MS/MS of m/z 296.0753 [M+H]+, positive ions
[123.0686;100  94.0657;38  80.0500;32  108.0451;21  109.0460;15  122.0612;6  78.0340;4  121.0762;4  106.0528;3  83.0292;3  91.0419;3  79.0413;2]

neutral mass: 295.0678
formula: C14H14FNO3S
precursor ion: C14H15FNO3S+
smiles: c1c(CS(=O)(=O)Cc2ccc(F)cc2)ccn(C)c1=O
instrument: Bruker timsTOF Pro 2
collision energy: 60 eV
ccs: 166.8
